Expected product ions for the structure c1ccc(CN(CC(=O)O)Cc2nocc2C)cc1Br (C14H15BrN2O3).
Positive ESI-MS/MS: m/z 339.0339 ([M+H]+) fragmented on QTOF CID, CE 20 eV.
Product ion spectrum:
#1 168.965/1.00
#2 293.029/0.60
#3 339.035/0.42
#4 125.071/0.06
CCS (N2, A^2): 168.4
